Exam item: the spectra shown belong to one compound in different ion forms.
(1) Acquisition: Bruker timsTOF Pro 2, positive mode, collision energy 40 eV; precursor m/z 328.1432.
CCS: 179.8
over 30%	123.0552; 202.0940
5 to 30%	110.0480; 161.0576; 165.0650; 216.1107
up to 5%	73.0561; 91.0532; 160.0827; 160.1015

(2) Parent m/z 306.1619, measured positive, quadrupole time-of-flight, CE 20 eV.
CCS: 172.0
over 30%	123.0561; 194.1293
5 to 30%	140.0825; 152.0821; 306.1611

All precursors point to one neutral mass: 305.1540 from 328.1432 as [M+Na]+; 305.1546 from 306.1619 as [M+H]+.
Formula	C16H20FN3O2
Fragments	from the [M+H]+ precursor, 194.1293 C10H16N3O+, 152.0821 C7H10N3O+
Smiles	CCC(CNC(=O)c1cc(C)n(C)n1)Oc1ccccc1F
